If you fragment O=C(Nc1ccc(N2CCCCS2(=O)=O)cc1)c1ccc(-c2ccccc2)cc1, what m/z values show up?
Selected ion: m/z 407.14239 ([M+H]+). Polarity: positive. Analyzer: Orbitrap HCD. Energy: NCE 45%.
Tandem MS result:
153.06973	2	C12H9+
161.10783	2	C10H13N2+
181.06470	100	C13H9O+
225.06938	3	C10H13N2O2S+
288.12643	6	C19H16N2O+
301.13419	3	C20H17N2O+
314.14218	17	C21H18N2O+
327.15057	4	C22H19N2O+
341.16492	5	C23H21N2O+
343.18082	3	C23H23N2O+
